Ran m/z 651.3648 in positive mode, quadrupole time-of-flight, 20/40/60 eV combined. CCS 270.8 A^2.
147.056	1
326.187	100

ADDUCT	[2M+H]+
FORMULA	C19H23N3O2
SMILES	c1cccc2c1c(=O)cnn2CC(=O)NCCC1CC2CCC1C2
NAME	N-(2-{bicyclo[2.2.1]heptan-2-yl}ethyl)-2-(4-oxo-1,4-dihydrocinnolin-1-yl)acetamide
